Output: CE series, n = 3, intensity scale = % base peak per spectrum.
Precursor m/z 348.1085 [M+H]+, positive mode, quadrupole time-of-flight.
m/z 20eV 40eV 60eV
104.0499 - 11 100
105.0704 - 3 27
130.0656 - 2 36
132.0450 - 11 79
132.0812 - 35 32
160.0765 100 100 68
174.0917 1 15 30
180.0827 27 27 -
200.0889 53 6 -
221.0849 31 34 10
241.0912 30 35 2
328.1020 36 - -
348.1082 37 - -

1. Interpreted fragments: 328.1020 C15H19FNO4S+; 200.0889 C10H12F2NO+; 174.0917 C11H12NO+; 132.0812 C9H10N+; 130.0656 C9H8N+; 105.0704 C8H9+
2. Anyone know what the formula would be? C15H19F2NO4S
3. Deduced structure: CC(C)S(=O)(=O)CC(=O)N1CCCc2cccc(OC(F)F)c21
4. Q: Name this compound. 1-[8-(difluoromethoxy)-1,2,3,4-tetrahydroquinolin-1-yl]-2-(propane-2-sulfonyl)ethan-1-one
